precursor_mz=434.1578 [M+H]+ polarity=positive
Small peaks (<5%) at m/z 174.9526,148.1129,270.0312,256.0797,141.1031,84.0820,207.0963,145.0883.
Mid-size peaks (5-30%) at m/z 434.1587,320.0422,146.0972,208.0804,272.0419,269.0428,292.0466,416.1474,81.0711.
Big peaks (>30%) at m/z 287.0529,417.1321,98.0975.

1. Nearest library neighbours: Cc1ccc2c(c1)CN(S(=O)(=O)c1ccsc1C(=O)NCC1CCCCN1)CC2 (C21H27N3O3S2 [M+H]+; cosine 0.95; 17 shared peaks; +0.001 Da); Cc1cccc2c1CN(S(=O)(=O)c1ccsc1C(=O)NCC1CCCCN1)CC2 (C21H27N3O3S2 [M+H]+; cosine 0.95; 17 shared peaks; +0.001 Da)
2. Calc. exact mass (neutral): 433.1494
3. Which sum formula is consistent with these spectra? C21H27N3O3S2
4. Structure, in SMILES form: S(=O)(=O)(c1ccsc1C(=O)NCC1CCCCN1)N1CCc2cc(C)ccc2C1
5. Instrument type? Bruker timsTOF Pro 2
6. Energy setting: 40 eV
7. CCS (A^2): 197.2
